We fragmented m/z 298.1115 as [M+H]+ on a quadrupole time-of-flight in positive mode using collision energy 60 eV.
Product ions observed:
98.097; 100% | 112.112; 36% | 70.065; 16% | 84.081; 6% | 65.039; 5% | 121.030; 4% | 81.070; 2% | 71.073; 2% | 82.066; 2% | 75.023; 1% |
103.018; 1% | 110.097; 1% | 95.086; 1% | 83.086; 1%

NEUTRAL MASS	297.1035
PRECURSOR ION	C14H20NO4S+
FRAGMENTS	112.112 C7H14N+; 98.097 C6H12N+; 84.081 C5H10N+; 70.065 C4H8N+; 65.039 C5H5+
DIAGNOSTIC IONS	84.081 = tetrahydropyridinium (piperidine type)
FORMULA	C14H19NO4S
RDBE	6
GROUPS	carboxylic acid, sulfonamide, benzene ring, piperidine
NAME	3-[(3,5-dimethylpiperidin-1-yl)sulfonyl]benzoic acid
SMILES	CC1CC(C)CN(S(=O)(=O)c2cccc(C(=O)O)c2)C1
